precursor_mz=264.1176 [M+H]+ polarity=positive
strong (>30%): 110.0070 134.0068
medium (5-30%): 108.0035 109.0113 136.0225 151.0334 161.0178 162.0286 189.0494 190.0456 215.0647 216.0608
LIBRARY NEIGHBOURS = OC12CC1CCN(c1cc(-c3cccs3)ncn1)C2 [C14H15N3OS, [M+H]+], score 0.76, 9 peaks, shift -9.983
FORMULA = C13H17N3OS
PRECURSOR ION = C13H18N3OS+
SMILES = CCC(C)(O)CNc1cc(-c2cccs2)ncn1
INSTRUMENT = Bruker timsTOF Pro 2
COLLISION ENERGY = 60 eV
